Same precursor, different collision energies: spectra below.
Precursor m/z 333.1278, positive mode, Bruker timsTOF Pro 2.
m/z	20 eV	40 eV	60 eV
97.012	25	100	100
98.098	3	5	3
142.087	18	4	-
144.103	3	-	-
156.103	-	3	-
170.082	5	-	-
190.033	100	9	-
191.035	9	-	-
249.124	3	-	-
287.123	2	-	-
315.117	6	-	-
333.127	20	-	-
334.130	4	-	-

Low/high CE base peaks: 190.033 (C10H8NOS+) / 97.012 (C5H5S+).
Question: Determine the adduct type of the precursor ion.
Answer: [M+H]+
Question: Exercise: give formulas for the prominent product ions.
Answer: 190.033 C10H8NOS+; 142.087 C7H12NO2+; 97.012 C5H5S+
Question: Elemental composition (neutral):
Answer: C17H20N2O3S
Question: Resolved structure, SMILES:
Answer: c1csc(Cn2cccc2C(=O)N2CCCC(C)(C(=O)O)C2)c1
Question: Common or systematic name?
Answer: 3-methyl-1-{1-[(thiophen-2-yl)methyl]-1H-pyrrole-2-carbonyl}piperidine-3-carboxylic acid
